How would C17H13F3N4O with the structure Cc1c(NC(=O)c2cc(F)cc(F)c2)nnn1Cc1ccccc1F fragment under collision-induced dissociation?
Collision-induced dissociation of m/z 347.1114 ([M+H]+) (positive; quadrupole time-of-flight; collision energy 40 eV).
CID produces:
strong (>30%): 109.0451 [C7H6F+]
medium (5-30%): 83.0295
weak (<5%): 141.0155 [C7H3F2O+]
